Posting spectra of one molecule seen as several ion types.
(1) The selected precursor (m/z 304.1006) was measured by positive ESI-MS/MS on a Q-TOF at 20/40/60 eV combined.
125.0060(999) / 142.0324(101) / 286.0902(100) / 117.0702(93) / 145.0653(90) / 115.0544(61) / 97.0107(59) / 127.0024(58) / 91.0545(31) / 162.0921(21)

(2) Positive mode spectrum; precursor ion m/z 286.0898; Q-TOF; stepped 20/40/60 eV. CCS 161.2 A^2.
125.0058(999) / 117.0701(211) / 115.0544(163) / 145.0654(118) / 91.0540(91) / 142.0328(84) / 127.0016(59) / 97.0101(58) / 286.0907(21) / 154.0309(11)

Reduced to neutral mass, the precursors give 303.0933 from 304.1006 as [M+H]+, 303.0931 from 286.0898 as [M+H-H2O]+.
Formula: C16H17NO3S
Fragments: from the [M+H]+ precursor, 286.0902 C16H16NO2S+, 145.0653 C10H9O+, 142.0324 C6H8NOS+, 125.0060 C6H5OS+, 117.0702 C9H9+
Smiles: Cc1ccc(C(=O)NCC(Cc2ccccc2)C(=O)O)s1
